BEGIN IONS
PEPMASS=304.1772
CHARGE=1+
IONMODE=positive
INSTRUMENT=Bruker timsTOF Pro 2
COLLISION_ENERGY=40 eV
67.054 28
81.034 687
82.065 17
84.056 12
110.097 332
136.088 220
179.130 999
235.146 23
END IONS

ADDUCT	[M+H]+
FORMULA	C15H21N5O2
SMILES	O=C(CN1CCCC(Cn2cncn2)C1)NCc1ccco1
